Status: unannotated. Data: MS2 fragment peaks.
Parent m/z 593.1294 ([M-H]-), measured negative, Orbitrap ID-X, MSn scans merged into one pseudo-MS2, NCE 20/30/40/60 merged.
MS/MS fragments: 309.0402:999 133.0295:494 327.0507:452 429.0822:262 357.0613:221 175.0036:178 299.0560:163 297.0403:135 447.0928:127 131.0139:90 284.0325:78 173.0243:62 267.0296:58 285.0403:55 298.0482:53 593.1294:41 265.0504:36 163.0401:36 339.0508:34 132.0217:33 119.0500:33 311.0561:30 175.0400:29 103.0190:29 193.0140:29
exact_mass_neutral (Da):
594.1373
What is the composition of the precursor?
C30H25O13-
Which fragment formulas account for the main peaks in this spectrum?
327.0507 C17H11O7-, 309.0402 C17H9O6-, 133.0295 C8H5O2-
Which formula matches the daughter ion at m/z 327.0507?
C17H11O7-
Going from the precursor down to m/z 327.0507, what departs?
C13H14O6
From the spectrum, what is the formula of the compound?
C30H26O13
Hydrogen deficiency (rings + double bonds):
18
Chemical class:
Phenylpropanoids and polyketides / Flavonoids
State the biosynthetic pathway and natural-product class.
Shikimates and Phenylpropanoids; Flavonoids
Moieties:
ester; phenol; alcohol; benzene ring
SMILES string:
O=C(C=Cc1ccc(O)cc1)OC1C(c2c(O)cc(O)c3c(=O)cc(-c4ccc(O)c(O)c4)oc23)OC(CO)C(O)C1O
Compound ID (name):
Orientin-2''-O-p-trans-coumarate
